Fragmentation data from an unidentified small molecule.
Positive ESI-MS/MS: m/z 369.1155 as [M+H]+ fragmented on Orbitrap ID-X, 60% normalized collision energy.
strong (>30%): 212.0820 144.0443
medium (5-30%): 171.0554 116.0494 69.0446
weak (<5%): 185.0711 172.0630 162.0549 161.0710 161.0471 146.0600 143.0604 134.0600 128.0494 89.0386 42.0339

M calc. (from [M+H]+): 369.1155 - 1.0073 = 368.1082 Da
Taking C19H14F2N4O2 from the 67 candidates at 5 ppm (-0.7 ppm error, RDBE 14).
Going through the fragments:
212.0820 C12H10N3O+, loss of C7H5F2NO
171.0554 C10H7N2O+, loss of C9H8F2N2O
143.0604 C9H7N2+, loss of C10H8F2N2O2
116.0494 C8H6N+, loss of C11H9F2N3O2
The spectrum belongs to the C19H14F2N4O2 compound Cc1nnc(-c2cc3ccccc3n2CC(=O)Nc2ccc(F)cc2F)o1.
